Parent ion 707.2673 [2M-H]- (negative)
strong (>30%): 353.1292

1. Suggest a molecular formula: C23H18N2O2
2. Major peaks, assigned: 353.1292 C23H17N2O2-
3. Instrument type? Bruker timsTOF Pro 2
4. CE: 40 eV
5. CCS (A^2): 281.0
